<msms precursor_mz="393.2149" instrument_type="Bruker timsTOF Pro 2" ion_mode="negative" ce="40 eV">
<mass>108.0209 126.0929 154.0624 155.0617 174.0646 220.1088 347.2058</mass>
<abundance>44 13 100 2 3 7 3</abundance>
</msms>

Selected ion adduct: [M+HCOO]-. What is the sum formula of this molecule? C18H28N4O3. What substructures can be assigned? ester, amide, piperidine, pyrazole. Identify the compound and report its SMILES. n1(C2CCN(C(=O)C3CCCCC3)CC2)[nH]cc(C(=O)OCC)c1=N. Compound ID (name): ethyl 2-(1-cyclohexanecarbonylpiperidin-4-yl)-3-imino-2,3-dihydro-1H-pyrazole-4-carboxylate.
